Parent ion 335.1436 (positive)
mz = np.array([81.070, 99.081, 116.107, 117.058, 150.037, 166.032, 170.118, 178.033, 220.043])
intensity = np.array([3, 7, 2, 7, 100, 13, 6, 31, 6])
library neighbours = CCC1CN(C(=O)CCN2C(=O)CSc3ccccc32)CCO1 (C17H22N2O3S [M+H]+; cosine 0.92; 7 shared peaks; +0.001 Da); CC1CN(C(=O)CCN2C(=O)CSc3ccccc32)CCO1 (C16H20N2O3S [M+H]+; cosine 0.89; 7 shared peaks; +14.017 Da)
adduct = [M+H]+
neutral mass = 334.1351
candidate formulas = C17H22N2O3S (+3.6 ppm), C17H22F4S (-4.5 ppm), C16H21F3O4 (-8.6 ppm); 61 CHNOPSFCl formulas within 10 ppm
formula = C17H22N2O3S
precursor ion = C17H23N2O3S+
groups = amide; lactam; thioether; benzene ring
smiles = CC(NC(=O)CCN1C(=O)CSc2ccccc21)C1CCCO1
instrument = Bruker timsTOF Pro 2
collision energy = 40 eV
ccs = 174.5
